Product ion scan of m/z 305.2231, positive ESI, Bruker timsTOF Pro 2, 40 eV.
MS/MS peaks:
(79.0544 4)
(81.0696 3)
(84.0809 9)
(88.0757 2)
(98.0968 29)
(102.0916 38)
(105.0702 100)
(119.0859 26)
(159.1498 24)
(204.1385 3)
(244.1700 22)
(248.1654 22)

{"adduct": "[M+H]+", "formula": "C18H28N2O2", "rdbe": "6", "groups": "amide, alcohol, tertiary amine, benzene ring, piperazine", "smiles": "Cc1ccc(CCC(=O)N2CC(C)N(CCO)C(C)C2)cc1"}
